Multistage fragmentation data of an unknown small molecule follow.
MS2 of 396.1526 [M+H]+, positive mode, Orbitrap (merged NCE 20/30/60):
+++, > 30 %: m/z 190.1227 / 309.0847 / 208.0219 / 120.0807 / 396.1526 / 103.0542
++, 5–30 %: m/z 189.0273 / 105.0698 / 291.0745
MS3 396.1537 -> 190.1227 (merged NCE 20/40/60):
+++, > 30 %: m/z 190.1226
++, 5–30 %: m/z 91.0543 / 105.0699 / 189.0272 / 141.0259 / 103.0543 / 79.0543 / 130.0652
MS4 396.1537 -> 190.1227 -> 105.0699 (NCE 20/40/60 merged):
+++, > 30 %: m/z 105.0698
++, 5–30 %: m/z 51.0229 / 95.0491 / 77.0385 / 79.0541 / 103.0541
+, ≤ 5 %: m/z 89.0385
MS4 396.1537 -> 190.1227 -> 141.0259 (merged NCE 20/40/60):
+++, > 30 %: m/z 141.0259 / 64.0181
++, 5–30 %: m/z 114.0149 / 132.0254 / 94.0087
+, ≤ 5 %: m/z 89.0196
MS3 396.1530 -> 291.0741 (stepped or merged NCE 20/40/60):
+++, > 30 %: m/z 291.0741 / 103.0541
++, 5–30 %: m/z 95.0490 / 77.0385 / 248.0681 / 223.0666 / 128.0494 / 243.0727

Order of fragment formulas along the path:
C19H21F3N3O3+ -(C7H5F3N2O2)-> C12H16NO+ -(C4H7NO)-> C8H9+
C19H21F3N3O3+ -(C4H11NO2)-> C15H10F3N2O+
- Which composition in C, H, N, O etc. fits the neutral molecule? C19H20F3N3O3
- What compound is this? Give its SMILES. O=C(NC(CN1CCOCC1)c1ccccc1)c1cc(C(F)(F)F)c[nH]c1=O
